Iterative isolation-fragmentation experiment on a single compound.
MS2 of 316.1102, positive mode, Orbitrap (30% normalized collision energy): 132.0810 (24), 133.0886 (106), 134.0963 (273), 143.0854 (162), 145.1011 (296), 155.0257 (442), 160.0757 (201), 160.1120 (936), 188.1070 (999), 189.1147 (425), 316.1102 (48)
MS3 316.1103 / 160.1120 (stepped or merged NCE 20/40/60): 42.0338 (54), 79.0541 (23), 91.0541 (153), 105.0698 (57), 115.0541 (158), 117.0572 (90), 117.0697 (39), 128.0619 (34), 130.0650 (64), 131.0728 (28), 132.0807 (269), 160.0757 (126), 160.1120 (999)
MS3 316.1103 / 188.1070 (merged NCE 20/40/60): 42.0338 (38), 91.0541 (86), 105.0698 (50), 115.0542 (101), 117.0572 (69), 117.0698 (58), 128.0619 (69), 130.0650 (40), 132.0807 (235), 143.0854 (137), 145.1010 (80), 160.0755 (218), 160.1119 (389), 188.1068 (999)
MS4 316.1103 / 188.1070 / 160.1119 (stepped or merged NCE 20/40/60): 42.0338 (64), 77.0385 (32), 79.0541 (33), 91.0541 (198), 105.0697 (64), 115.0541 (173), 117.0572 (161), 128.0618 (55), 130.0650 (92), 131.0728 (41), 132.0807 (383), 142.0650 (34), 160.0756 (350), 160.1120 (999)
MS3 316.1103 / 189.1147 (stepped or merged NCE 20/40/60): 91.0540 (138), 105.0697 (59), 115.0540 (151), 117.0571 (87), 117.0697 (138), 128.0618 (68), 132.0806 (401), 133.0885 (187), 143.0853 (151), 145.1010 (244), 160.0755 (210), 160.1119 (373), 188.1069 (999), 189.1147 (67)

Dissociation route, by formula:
C18H19ClNO2+, minus C7H5ClO2 gives C11H14N+
C18H19ClNO2+, minus C6H5ClO gives C12H14NO+, minus CO gives C11H14N+
C18H19ClNO2+, minus C6H4ClO gives C12H15NO+
{"adduct": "[M+H]+", "formula": "C18H18ClNO2", "smiles": "CC(Oc1ccccc1Cl)C(=O)Nc1ccc2c(c1)CCC2"}
